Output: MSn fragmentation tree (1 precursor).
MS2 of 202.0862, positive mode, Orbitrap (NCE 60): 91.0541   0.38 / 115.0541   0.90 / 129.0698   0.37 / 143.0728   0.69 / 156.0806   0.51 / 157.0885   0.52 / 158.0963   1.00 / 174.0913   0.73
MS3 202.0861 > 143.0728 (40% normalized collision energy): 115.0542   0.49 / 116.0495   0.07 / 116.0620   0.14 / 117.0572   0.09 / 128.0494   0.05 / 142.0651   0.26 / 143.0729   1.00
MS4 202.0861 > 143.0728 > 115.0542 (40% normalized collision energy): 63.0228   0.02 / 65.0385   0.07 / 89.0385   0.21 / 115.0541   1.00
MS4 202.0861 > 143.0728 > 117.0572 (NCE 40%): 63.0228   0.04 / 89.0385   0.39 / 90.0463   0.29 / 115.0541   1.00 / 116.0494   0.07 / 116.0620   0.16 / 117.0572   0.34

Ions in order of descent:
C12H12NO2+ -(C2H3O2)-> C10H9N+ -(CH2N)-> C9H7+
C12H12NO2+ -(C2H3O2)-> C10H9N+ -(C2H2)-> C8H7N+
adduct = [M+H]+
formula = C12H11NO2
smiles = Cc1nc2ccccc2c(C(=O)O)c1C
